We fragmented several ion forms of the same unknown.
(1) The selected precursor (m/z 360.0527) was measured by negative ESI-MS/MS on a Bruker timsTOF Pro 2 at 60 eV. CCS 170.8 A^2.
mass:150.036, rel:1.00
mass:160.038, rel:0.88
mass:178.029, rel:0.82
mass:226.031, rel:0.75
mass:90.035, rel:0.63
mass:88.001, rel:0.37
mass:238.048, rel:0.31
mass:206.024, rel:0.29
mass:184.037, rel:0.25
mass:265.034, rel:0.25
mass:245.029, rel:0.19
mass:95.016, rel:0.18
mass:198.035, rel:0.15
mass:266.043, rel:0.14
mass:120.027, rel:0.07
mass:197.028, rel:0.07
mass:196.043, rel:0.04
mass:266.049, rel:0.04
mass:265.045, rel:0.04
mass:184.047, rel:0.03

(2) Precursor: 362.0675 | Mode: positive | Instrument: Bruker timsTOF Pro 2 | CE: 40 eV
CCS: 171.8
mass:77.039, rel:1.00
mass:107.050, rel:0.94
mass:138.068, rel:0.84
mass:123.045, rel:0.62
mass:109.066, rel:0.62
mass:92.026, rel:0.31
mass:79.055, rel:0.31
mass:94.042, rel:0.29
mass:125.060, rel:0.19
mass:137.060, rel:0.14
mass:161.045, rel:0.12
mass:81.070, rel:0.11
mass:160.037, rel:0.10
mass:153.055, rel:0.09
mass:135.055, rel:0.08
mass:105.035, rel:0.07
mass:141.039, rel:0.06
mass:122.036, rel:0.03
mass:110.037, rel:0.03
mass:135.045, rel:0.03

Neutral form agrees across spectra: 361.0600 from 360.0527 as [M-H]-, 361.0602 from 362.0675 as [M+H]+.
1. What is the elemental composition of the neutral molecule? C15H14F3NO4S
2. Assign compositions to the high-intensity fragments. from the [M+H]+ precursor, 160.037 C7H5F3N+, 125.060 C7H9O2+, 81.070 C6H9+, 79.055 C6H7+, 77.039 C6H5+
3. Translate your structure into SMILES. COc1ccc(OC)c(S(=O)(=O)Nc2ccccc2C(F)(F)F)c1
